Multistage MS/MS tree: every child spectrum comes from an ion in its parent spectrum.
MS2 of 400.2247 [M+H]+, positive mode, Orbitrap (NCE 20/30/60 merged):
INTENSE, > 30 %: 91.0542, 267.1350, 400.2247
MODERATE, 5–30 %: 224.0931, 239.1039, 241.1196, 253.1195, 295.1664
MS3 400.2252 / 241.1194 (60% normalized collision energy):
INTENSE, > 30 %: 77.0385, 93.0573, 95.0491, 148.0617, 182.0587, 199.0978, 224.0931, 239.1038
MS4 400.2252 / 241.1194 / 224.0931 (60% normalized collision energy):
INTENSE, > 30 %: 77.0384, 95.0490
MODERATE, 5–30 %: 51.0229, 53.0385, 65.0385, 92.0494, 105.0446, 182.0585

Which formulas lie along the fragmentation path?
C23H26N7+, minus C11H13N gives C12H13N6+, minus H3N gives C12H10N5+
{"formula": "C23H25N7", "smiles": "Cn1ncc2c(Nc3ccccc3)nc(N3CCN(Cc4ccccc4)CC3)nc21"}
